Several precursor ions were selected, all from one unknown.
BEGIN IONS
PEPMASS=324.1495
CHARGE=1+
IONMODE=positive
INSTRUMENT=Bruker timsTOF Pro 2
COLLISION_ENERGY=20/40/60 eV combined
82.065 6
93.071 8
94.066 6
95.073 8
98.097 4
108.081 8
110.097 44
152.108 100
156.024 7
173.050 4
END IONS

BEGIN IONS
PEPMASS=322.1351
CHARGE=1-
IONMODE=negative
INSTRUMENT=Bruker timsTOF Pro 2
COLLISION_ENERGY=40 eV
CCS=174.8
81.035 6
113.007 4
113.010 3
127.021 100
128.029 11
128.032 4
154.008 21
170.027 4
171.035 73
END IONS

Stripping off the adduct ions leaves 323.1422 from 324.1495 as [M+H]+, 323.1424 from 322.1351 as [M-H]-.
Q: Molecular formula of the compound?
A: C14H21N5O2S
Q: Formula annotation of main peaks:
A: from the [M-H]- precursor, 171.035 C5H7N4OS-, 154.008 C5H4N3OS-, 128.029 C4H6N3S-, 113.007 C5H5OS-, 81.035 C5H5O-
Q: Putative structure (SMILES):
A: CC(C)(C)c1cnc(C(C)Sc2nnc(C)n2CC(N)=O)o1
